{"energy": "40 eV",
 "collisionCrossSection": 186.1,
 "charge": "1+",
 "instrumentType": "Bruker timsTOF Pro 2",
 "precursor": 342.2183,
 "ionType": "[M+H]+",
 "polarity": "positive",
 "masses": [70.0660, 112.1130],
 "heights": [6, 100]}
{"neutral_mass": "341.2103", "precursor_ion": "C20H28N3O2+", "fragments": "112.1130 C7H14N+; 70.0660 C4H8N+", "formula": "C20H27N3O2", "rdbe": "9", "smiles": "CCCN1CCCC1c1nc(C2(c3cccc(OC)c3)CCC2)no1"}
